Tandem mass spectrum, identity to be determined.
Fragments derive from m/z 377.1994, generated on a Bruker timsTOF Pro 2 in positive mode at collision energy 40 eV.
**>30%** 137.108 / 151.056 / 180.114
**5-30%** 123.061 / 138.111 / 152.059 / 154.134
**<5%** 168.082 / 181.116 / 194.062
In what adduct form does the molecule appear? [M+H]+. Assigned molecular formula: C19H25FN4O3. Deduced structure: Cc1nn(C)c(C)c1CCNC(=O)NCCc1cc(F)cc2c1OCOC2.
